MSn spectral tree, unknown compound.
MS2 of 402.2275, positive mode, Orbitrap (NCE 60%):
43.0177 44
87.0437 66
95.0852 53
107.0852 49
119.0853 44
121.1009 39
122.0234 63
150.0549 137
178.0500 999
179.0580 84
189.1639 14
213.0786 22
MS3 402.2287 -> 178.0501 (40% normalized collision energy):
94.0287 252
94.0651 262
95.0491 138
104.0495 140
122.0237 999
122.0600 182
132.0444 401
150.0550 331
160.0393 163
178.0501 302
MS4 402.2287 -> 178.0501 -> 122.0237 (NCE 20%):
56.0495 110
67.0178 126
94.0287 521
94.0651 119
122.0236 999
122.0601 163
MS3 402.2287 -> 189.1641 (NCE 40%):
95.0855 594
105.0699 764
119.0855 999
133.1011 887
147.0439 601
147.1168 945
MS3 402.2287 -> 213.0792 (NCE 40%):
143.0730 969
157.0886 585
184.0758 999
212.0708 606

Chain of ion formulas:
C23H32NO5+ -(C14H24O2)-> C9H8NO3+ -(C3H4O)-> C6H4NO2+
C23H32NO5+ -(C9H11NO5)-> C14H21+
C23H32NO5+ -(C10H21O3)-> C13H11NO2+
ADDUCT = [M+H]+
FORMULA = C23H31NO5
SMILES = CC1CCC2C(C)(C)C(O)C(O)CC2(C)C12Cc1c(O)cc3c(c1O2)CNC3=O
NAME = Chartarlactam J
MAIN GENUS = Stachybotrys
